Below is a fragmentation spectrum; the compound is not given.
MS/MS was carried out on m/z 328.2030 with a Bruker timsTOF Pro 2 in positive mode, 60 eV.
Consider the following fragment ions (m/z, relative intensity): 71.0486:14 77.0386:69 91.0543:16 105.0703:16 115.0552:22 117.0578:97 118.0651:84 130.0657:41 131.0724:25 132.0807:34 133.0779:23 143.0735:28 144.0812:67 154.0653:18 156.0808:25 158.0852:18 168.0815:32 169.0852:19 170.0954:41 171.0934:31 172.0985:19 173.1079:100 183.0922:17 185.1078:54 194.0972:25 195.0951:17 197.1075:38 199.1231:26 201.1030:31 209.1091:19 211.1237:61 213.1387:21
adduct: [M+H]+
neutral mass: 327.1947
precursor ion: C19H26N3O2+
fragments: 173.1079 C11H13N2+; 118.0651 C8H8N+; 77.0386 C6H5+
diagnostic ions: 77.0386 = phenyl
formula: C19H25N3O2
rdbe: 9
groups: amide, benzene ring, pyrazole
smiles: Cc1nn(-c2ccccc2)c(C)c1C1OCCC1C(=O)NC(C)C
